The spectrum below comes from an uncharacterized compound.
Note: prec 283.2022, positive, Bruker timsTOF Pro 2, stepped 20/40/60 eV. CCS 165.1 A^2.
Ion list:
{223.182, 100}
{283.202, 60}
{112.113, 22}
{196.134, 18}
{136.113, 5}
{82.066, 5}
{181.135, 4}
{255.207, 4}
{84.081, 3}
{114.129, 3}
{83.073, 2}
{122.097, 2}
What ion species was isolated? [M+H]+. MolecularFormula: C15H26N2O3. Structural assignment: COC(=O)C1(C)CCCN1C1CCCN(C(C)C)C1=O.
